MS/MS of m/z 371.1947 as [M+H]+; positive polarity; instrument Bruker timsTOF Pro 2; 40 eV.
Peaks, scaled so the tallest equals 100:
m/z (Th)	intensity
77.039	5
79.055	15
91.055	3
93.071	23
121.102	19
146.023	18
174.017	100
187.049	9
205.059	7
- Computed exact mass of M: 370.1868
- What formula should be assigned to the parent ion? C19H26F3N2O2+
- Which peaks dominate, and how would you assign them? 205.059 C8H8F3N2O+; 187.049 C8H6F3N2+; 174.017 C7H3F3NO+
- The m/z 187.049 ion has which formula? C8H6F3N2+
- Lost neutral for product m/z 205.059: C11H18O
- Assigned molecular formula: C19H25F3N2O2
- From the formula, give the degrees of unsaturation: 7
- Functional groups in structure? amide, pyridine, trifluoromethyl
- Tentative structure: O(CC)C1CC(N(C)C(=O)c2ccc(C(F)(F)F)nc2)C12CCCCC2
